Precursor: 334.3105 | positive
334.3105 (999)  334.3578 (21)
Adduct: [M]+
Formula: C22H40NO+
Instrument: Orbitrap ID-X
Collision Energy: NCE 20%
